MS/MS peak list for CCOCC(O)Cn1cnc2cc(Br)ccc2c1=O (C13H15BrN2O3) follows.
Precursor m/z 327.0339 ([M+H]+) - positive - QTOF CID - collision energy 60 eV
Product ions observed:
   ProductMz    abundance   assignment
    146.0484           68     C8H6N2O+
    154.9497           21
    169.9605           31
    179.9451           23
    197.9556           33
    206.9557           24    C8H4BrN2+
    207.9398           50    C8H3BrNO+
    224.9666          100   C8H6BrN2O+
